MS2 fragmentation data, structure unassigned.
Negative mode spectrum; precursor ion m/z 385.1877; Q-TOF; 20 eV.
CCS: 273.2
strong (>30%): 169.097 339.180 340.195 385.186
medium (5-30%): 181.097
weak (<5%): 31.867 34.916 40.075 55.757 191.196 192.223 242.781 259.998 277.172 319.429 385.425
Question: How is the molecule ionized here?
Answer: [M+HCOO]-
Question: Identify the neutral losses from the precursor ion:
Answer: CH2O2 (formic acid from the adduct) to 339.180
Question: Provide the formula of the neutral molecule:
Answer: C19H24N4O2
Question: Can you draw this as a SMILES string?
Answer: O=C(NCCc1ccc(-n2cccn2)cc1)NC1CCOC1C1CC1
